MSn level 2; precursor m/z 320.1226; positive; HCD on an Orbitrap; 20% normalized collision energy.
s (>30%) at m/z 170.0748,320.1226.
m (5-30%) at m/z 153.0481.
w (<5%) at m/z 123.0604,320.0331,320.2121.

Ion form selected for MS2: [M+H]+
Neutral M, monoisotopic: 319.1155
Formulas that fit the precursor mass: C16H18FN3OS (-0.4 ppm), C8H20ClF2N7S (-1.3 ppm), C17H19FNO2P (+5.0 ppm); 23 CHNOPSFCl formulas within 5 ppm
Provide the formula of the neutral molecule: C16H18FN3OS
What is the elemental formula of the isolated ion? C16H19FN3OS+
Label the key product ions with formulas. 170.0748 C7H12N3S+; 153.0481 C7H9N2S+
DBE: 9
Identify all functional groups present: amide; benzene ring; pyrrolidine; thiazole; aryl fluoride
Which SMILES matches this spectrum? C1CC(NC(=O)CCc2ccccc2F)CN1c1nccs1
